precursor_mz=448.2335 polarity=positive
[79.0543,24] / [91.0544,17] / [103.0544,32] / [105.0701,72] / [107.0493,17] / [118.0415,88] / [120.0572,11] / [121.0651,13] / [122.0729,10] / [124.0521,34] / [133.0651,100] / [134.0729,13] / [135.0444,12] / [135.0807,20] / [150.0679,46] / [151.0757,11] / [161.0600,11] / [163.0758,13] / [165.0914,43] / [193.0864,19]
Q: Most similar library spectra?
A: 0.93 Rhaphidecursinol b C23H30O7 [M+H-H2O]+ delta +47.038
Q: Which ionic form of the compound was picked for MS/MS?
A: [M+NH4]+
Q: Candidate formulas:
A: C24H30O7 (+1.2 ppm), C25H31FO3S (+4.4 ppm), C22H36Cl2N2S (+4.8 ppm); 73 CHNOPSFCl formulas within 5 ppm
Q: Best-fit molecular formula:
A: C24H30O7
Q: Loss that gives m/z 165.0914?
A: C14H21NO5
Q: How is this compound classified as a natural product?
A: Shikimates and Phenylpropanoids > Lignans
Q: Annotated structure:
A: c1c(CC=C)cc(OC)c(OC(C)C(OC(C)=O)c2ccc(OC)c(OC)c2)c1OC
Q: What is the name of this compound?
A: Maceneolignan H
Q: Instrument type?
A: Orbitrap ID-X
Q: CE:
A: 60% (normalized)
